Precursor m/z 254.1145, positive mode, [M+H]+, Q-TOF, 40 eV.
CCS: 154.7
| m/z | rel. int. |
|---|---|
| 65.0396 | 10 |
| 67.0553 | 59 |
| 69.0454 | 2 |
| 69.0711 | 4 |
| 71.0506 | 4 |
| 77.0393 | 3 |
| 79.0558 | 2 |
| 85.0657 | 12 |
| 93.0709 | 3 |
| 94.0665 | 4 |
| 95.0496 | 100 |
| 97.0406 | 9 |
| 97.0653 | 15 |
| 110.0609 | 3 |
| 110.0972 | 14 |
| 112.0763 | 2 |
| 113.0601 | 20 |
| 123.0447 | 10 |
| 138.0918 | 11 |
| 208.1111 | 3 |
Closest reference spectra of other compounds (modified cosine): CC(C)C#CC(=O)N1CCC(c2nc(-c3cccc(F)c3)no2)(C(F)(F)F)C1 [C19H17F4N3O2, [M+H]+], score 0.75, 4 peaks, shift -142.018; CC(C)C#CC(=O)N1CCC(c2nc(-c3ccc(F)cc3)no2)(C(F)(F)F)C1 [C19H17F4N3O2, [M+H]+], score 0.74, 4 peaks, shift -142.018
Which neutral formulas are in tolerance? C11H15N3O4 (+3.8 ppm), C9H12FN7O (-6.0 ppm), C11H15F4NO (-6.9 ppm), C12H16FN3S (+9.2 ppm); 15 CHNOPSFCl formulas within 10 ppm
What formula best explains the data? C11H15N3O4
Determine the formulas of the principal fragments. 113.0601 C6H9O2+, 110.0972 C7H12N+, 97.0653 C6H9O+, 95.0496 C6H7O+, 67.0553 C5H7+
To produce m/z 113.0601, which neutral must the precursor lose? C5H7N3O2
Elucidated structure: c1nc(C(C)NC(=O)C2(C(=O)O)CC2(C)C)no1
